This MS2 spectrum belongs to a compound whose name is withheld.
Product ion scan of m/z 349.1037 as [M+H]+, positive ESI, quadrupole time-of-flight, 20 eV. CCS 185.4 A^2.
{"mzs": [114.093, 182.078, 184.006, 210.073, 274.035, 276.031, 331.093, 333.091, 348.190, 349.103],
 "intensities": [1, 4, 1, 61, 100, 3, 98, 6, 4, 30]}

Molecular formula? C14H18F2N2O4S. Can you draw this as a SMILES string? OC(C)CNS(=O)(=O)c1ccc(C(=O)N2CC(F)C(F)C2)cc1.
